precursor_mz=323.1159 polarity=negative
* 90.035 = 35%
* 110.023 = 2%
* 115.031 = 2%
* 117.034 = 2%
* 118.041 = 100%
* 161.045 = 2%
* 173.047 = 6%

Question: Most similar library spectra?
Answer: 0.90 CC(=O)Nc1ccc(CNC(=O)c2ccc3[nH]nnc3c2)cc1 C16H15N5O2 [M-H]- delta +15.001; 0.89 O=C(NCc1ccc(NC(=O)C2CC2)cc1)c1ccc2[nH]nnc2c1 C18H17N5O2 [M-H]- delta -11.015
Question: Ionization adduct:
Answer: [M-H]-
Question: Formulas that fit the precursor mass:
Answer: C17H16N4O3 (+2.9 ppm), C15H18F2N4S (+3.6 ppm), C17H16F4N2 (-5.5 ppm); 48 CHNOPSFCl formulas within 10 ppm
Question: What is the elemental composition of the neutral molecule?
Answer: C17H16N4O3
Question: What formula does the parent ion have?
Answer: C17H15N4O3-
Question: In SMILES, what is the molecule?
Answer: c1(CC(CNC(=O)c2ccc3[nH]nnc3c2)C(=O)O)ccccc1
Question: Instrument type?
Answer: Bruker timsTOF Pro 2
Question: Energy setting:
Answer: 60 eV
Question: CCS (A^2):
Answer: 182.2
